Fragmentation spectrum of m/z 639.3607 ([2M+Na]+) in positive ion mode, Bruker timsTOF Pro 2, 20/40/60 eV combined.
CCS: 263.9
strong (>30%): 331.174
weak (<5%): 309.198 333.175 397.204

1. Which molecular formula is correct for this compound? C15H24N4O3
2. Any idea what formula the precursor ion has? C30H48N8NaO6+
3. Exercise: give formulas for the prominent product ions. 331.174 C15H24N4NaO3+
